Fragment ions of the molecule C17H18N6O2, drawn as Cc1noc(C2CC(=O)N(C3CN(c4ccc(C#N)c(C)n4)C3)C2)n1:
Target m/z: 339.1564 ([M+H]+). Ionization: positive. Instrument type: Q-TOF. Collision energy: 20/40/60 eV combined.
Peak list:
90.034 (10), 117.045 (26), 131.054 (11), 146.072 (41), 157.064 (9), 172.087 (64), 339.157 (100)
Collision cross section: 187.4
